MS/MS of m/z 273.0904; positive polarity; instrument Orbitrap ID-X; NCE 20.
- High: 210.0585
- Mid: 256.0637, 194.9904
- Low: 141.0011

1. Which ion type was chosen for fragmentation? [M+NH4]+
2. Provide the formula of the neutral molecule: C11H13NO4S
3. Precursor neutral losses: H3N (ammonia from the adduct) to 256.0637
4. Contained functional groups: carboxylic acid, sulfonamide, benzene ring, pyrrolidine
5. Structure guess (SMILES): O=C(O)C1CCCN1S(=O)(=O)c1ccccc1
